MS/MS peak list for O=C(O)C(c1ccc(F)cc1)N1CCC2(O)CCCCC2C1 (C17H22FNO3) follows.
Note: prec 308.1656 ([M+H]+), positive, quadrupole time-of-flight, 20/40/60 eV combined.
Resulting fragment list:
> 30 %: 97.0450 [C6H6F+]	125.0401 [C7H6FO+]	153.0351 [C8H6FO2+]	290.1558 [C17H21FNO2+]	308.1664 [C17H23FNO3+]
5–30 %: 77.0387 [C6H5+]	138.1280 [C9H16N+]	182.0615 [C9H9FNO2+]
CCS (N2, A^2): 169.3
